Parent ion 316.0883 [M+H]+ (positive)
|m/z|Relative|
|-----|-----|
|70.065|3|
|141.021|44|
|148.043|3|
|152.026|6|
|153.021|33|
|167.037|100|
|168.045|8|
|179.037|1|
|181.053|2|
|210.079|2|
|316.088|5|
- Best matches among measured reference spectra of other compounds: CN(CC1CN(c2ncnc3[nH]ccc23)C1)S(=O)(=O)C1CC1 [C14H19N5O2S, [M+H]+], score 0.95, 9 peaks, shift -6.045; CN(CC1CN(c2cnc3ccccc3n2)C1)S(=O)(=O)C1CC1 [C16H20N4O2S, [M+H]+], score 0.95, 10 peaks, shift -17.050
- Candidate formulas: C13H18ClN3O2S (+0.6 ppm), C19H10FN3O (+0.7 ppm), C9H16F3N5S2 (+3.5 ppm); 31 CHNOPSFCl formulas within 5 ppm
- Give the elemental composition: C13H18ClN3O2S
- Can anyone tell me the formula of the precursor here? C13H19ClN3O2S+
- Label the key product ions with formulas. 167.037 C8H8ClN2+; 153.021 C7H6ClN2+; 141.021 C6H6ClN2+
- Output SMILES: C1(S(=O)(=O)N(C)CC2CN(c3ccc(Cl)cn3)C2)CC1
- Instrument: Orbitrap ID-X
- Which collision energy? 45% (normalized)
